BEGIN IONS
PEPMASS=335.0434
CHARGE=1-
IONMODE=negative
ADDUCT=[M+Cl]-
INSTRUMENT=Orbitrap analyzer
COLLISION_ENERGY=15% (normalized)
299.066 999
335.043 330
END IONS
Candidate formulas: C11H16F3O4P (+0.6 ppm), C15H12N2O5 (-2.1 ppm), C10H12F4N2O4 (+2.3 ppm), C16H13FN2OS (+2.5 ppm); 23 CHNOPSFCl formulas within 5 ppm. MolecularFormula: C16H13FN2OS. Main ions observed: 299.066 C16H12FN2OS-. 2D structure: Cc1nc2ccc(NC(=O)Cc3ccc(F)cc3)cc2s1.
